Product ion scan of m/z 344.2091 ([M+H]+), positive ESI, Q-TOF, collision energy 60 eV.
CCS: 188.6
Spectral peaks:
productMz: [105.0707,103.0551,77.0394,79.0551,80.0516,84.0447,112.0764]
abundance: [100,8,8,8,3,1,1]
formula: C18H25N5O2
smiles: n1(C)cnnc1C1CC(OC)CN1CC(=O)NCc1ccccc1C
name: 2-[(2S,4R)-4-methoxy-2-(4-methyl-4H-1,2,4-triazol-3-yl)pyrrolidin-1-yl]-N-[(2-methylphenyl)methyl]acetamide
